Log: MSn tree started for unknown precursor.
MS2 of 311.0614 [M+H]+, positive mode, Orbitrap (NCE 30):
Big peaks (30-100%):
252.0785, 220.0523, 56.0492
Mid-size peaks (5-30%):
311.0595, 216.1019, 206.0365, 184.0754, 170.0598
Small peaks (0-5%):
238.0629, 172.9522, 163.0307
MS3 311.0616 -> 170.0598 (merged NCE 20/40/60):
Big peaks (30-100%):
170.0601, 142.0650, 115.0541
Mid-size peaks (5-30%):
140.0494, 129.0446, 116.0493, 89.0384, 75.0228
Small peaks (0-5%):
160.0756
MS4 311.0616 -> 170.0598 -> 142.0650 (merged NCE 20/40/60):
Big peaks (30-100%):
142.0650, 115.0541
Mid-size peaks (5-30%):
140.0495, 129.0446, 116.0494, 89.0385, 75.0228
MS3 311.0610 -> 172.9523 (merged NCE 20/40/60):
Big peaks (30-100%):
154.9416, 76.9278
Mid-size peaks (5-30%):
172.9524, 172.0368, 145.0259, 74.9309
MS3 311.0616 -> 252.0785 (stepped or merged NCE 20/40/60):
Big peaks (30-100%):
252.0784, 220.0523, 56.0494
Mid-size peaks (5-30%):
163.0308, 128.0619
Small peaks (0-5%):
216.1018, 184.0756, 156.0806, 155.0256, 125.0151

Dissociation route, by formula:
C14H16ClN2O2S+ -(C3H8ClNOS)-> C11H8NO+ -(CO)-> C10H8N+
C14H16ClN2O2S+ -(CHNS)-> C13H15ClNO2+
{"formula": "C14H15ClN2O2S", "smiles": "COC(=O)C1=C(C)N(C)C(=S)NC1c1ccccc1Cl"}
